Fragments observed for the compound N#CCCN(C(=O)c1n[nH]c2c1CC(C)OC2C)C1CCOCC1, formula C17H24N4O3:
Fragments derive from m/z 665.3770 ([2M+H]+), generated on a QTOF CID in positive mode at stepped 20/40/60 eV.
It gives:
s 30-100% | 179.082; 333.193
m 5-30% | 249.135; 261.136
Ion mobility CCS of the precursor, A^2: 253.7
